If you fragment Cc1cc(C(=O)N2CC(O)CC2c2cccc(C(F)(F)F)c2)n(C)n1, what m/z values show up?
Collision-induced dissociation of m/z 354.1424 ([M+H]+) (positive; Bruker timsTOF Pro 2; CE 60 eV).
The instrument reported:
intense (>30%): 120.056 [C6H6N3+] / 121.064. moderate (5-30%): 178.098 [C9H12N3O+] / 179.105. faint (<5%): 93.045 [C5H5N2+].
